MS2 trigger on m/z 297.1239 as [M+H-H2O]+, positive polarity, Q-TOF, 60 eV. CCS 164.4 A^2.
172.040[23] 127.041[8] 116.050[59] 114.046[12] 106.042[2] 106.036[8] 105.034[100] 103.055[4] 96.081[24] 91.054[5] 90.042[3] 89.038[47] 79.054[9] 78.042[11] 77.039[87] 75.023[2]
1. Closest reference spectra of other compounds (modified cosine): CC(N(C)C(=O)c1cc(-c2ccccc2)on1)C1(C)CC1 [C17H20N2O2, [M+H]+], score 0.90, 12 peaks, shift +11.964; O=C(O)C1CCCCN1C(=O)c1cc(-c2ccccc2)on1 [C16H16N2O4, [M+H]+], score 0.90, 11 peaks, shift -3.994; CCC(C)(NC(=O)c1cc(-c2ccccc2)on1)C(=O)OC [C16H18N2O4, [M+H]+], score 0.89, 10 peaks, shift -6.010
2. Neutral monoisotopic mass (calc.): 314.1267
3. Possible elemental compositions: C17H18N2O4 (+1.7 ppm), C12H18F4N2O3 (+5.8 ppm), C14H22N2O4S (-9.0 ppm); 48 CHNOPSFCl formulas within 10 ppm
4. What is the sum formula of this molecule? C17H18N2O4
5. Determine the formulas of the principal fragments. 172.040 C10H6NO2+, 127.041 C6H7O3+, 116.050 C8H6N+, 105.034 C7H5O+, 96.081 C6H10N+, 91.054 C7H7+, 79.054 C6H7+, 77.039 C6H5+
6. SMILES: O=C(O)CC1CCCN(C(=O)c2cc(-c3ccccc3)on2)C1
